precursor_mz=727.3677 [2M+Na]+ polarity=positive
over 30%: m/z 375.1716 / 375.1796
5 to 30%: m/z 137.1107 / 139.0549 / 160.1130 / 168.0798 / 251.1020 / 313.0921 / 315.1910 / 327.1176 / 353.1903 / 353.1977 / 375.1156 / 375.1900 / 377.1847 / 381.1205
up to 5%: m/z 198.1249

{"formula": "C20H24N4O2", "rdbe": "11", "smiles": "C1CC(C(=O)Nc2c3c(nn2C)CCC3)CCN1C(=O)c1ccccc1", "instrument": "Bruker timsTOF Pro 2", "collision_energy": "60 eV", "ccs": "259.6"}
